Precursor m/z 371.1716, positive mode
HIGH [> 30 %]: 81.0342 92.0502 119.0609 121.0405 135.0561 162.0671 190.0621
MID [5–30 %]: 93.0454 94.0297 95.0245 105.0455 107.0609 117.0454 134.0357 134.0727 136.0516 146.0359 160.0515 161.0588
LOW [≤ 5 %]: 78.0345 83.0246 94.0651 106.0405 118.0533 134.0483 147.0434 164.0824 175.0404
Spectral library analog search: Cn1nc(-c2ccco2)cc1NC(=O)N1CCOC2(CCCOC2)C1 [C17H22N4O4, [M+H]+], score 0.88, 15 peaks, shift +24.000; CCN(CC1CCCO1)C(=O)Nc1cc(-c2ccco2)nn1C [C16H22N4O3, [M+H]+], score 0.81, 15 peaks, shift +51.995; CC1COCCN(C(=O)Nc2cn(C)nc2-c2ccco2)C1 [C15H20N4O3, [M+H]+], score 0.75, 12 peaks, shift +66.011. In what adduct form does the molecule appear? [M+H]+. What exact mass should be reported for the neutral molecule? 370.1641. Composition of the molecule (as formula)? C19H22N4O4. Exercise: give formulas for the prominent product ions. 162.0671 C8H8N3O+; 119.0609 C7H7N2+; 81.0342 C5H5O+. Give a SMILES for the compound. Cn1nc(-c2ccco2)cc1NC(=O)N(Cc1ccco1)CC1CCCO1. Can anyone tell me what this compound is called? 3-[3-(furan-2-yl)-1-methyl-1H-pyrazol-5-yl]-1-[(furan-2-yl)methyl]-1-[(oxolan-2-yl)methyl]urea. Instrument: Bruker timsTOF Pro 2. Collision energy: 60 eV. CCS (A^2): 190.0.
